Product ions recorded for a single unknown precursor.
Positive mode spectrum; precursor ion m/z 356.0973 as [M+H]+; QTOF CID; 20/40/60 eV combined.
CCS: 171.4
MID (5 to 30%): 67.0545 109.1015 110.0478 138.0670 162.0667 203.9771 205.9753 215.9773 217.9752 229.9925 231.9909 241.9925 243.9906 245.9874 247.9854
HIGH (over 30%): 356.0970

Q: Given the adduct [M+H]+, what is the neutral mass? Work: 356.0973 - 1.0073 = 355.0900 Da.
Allowing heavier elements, C15H22BrN3O2 fits at +1.4 ppm (RDBE 6).
How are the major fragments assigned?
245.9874 C7H9BrN3O2+, loss of C8H14
241.9925 C8H9BrN3O+, loss of C7H14O
229.9925 C7H9BrN3O+, loss of C8H14O
215.9773 C6H7BrN3O+, loss of C9H16O
203.9771 C5H7BrN3O+, loss of C10H16O
138.0670 C6H8N3O+, loss of C9H15BrO
67.0545 C5H7+, loss of C10H16BrN3O2
Which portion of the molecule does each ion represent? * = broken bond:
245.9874 *C(O)CN(*)c1cnn(C)c(=O)c1Br
215.9773 *CN(*)c1cnn(C)c(=O)c1Br
203.9771 *N(*)c1cnn(C)c(=O)c1Br
67.0545 *CCCCC*
Note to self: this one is Cn1ncc(N2CC(O)CC2C2CCCCC2)c(Br)c1=O, C15H22BrN3O2.
